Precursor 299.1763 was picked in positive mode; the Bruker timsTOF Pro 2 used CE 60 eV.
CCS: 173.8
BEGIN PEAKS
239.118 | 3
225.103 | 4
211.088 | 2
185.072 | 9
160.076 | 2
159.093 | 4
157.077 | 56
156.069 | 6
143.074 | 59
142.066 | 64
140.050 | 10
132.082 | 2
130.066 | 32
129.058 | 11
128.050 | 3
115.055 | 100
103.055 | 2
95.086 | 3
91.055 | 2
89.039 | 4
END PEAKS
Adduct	[M+H]+
Neutral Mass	298.1681
Candidate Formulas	C15H23FN2O3 (-0.8 ppm), C16H27O3P (-2.5 ppm), C18H22N2O2 (+3.0 ppm), C8H20F2N8O2 (+4.3 ppm), C15H26ClF3 (+5.1 ppm); 24 CHNOPSFCl formulas within 10 ppm
Formula	C18H22N2O2
Groups	amide; benzene ring; pyridine
Smiles	CCC1(C(=O)NCc2cnc3ccccc3c2)CCOCC1
